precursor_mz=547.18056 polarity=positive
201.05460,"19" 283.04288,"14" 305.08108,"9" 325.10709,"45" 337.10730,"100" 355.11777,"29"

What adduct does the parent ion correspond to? [M+H]+
MolecularFormula: C27H30O12
Any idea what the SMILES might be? COc1cc(C2Oc3c(OC)cc(C=CC(=O)OC4CC(O)(C(=O)O)CC(O)C4O)cc3C2CO)ccc1O
Instrument: Orbitrap ID-X
CE: NCE 20%
